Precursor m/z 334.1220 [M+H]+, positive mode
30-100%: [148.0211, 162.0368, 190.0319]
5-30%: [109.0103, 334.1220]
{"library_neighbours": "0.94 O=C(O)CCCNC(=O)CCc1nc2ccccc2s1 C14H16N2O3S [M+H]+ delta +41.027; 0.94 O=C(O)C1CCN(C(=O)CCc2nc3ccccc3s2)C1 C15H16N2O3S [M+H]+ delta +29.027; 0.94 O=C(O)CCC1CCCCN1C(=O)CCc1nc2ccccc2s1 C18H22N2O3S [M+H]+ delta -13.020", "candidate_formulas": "C16H19N3O3S (0.0 ppm), C10H18F3N3O6 (-0.1 ppm), C9H19N9OS2 (-2.0 ppm), C12H22ClF2NO5 (-2.2 ppm); 35 CHNOPSFCl formulas within 5 ppm", "formula": "C16H19N3O3S", "groups": "amide, alcohol, benzene ring, piperidine, thiazole", "smiles": "NC(=O)C1(O)CCN(C(=O)CCc2nc3ccccc3s2)CC1", "name": "1-[3-(1,3-benzothiazol-2-yl)propanoyl]-4-hydroxypiperidine-4-carboxamide", "instrument": "Orbitrap ID-X", "collision_energy": "merged NCE 15/20/60"}
